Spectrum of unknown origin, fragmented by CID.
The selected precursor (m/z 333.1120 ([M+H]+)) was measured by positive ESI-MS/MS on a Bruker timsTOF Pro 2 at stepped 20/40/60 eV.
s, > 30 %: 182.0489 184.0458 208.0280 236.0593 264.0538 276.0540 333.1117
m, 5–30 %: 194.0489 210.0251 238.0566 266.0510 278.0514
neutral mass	332.1040
precursor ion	C16H18ClN4O2+
fragments	276.0540 C13H11ClN3O2+, 236.0593 C11H11ClN3O+, 182.0489 C8H9ClN3+
formula	C16H17ClN4O2
rdbe	10
groups	amide, lactam, benzene ring, imidazole, aryl chloride
smiles	Cn1c(NC(=O)C2CC(=O)N(C3CC3)C2)nc2cc(Cl)ccc21
